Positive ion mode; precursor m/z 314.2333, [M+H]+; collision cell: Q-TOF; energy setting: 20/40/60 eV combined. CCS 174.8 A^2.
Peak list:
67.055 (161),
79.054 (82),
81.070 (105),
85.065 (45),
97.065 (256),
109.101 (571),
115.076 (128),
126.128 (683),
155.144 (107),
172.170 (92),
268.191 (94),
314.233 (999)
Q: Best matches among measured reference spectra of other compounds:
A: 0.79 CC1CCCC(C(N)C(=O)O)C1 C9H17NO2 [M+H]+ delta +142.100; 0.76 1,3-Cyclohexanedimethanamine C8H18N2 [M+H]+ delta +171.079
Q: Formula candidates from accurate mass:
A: C18H27N5 (-2.0 ppm), C17H31NO4 (+2.3 ppm), C12H29F2N5O2 (-9.3 ppm); 7 CHNOPSFCl formulas within 10 ppm
Q: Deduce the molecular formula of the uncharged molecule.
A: C17H31NO4
Q: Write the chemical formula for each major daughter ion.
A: 126.128 C8H16N+; 109.101 C8H13+; 97.065 C6H9O+
Q: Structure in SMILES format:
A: CCOC1CC(NC(=O)C2(CO)CCOCC2)C1(CC)CC
